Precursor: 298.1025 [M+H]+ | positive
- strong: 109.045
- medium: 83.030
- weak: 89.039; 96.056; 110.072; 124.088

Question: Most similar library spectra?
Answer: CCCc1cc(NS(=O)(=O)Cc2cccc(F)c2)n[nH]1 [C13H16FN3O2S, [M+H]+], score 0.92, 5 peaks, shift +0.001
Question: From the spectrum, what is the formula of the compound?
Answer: C13H16FN3O2S
Question: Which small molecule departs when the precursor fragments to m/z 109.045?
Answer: C6H11N3O2S
Question: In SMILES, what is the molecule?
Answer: CCc1[nH]nc(NS(=O)(=O)Cc2ccc(F)cc2)c1C
Question: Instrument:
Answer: Bruker timsTOF Pro 2
Question: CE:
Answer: 60 eV
Question: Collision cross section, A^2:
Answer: 161.9
